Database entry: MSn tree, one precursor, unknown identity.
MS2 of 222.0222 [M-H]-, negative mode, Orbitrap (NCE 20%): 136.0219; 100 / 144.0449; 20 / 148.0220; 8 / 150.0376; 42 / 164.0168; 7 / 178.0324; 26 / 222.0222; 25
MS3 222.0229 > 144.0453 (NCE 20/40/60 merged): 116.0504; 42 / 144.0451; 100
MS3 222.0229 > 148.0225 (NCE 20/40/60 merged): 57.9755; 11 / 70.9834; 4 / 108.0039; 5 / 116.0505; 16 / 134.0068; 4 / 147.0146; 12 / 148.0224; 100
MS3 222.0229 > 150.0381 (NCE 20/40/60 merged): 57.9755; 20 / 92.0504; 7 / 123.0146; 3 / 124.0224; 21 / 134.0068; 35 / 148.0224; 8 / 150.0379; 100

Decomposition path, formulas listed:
C10H8NO3S- -(CH2O2S)-> C9H6NO-
C10H8NO3S- -(C2H2O3)-> C8H6NS-
C10H8NO3S- -(C2O3)-> C8H8NS-
{"formula": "C10H9NO3S", "smiles": "O=C(O)CN1C(=O)CSc2ccccc21"}
